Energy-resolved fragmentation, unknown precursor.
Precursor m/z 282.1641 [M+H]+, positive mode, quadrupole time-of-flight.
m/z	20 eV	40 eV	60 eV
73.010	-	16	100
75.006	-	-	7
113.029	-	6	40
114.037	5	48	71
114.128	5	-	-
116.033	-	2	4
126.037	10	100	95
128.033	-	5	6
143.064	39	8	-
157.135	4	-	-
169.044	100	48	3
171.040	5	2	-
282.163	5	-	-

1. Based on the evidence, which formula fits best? C14H23N3OS
2. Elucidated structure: C1(CCC)(CNC(=O)NCCc2ncc(C)s2)CC1
3. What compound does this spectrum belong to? 1-[2-(5-methyl-1,3-thiazol-2-yl)ethyl]-3-[(1-propylcyclopropyl)methyl]urea
